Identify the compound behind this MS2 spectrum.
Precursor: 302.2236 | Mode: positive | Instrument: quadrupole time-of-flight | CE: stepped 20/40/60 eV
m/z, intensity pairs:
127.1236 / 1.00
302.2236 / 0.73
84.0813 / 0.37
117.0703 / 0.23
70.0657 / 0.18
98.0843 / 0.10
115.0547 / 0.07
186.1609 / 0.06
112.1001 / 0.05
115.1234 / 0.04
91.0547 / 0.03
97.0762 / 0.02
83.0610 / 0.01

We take [M+H]+, so the intact neutral weighs 302.2236 - 1.0073 = 301.2163 Da.
How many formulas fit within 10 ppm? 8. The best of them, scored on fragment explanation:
C15H28FN3O2 -0.8 ppm, 85%
C16H32NO2P -2.5 ppm, 25%
C18H27N3O +3.0 ppm, 100%
C11H24FN9 +8.1 ppm, 83%
C15H31N3OS -8.2 ppm, 85%
Record: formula C18H27N3O; mass accuracy +3.0 ppm; RDBE 7; chosen by fragment support.
Subformula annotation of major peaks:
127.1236 C7H15N2+, loss of C11H13NO
117.0703 C9H9+, loss of C9H19N3O
98.0843 C5H10N2+, loss of C13H18NO
84.0813 C5H10N+, loss of C13H18N2O
70.0657 C4H8N+, loss of C14H20N2O
All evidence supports C18H27N3O with the connectivity CCN1CCN(CCC(=O)NC2CCc3ccccc32)CC1.
